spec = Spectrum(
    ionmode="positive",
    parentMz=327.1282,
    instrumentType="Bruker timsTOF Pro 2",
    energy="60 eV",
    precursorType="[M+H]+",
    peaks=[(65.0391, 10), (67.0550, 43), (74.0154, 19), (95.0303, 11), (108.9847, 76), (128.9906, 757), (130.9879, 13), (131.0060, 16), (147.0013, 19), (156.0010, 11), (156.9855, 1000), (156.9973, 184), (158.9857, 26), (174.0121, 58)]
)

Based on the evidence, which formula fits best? C16H20ClFN2O2. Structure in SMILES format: O=C(NC1CCCC1N1CCC(O)C1)c1ccc(F)c(Cl)c1.
